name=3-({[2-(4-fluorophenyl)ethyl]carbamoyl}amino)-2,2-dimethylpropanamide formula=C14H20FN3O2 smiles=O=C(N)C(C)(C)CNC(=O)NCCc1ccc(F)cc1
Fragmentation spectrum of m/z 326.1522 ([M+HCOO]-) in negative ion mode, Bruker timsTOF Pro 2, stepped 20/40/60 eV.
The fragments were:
DOMINANT (30-100%): m/z 86.0603 [C4H8NO-] 115.0871 [C5H11N2O-] 280.1460 [C14H19FN3O2-]
INTERMEDIATE (5-30%): m/z 158.0924 [C6H12N3O2-]
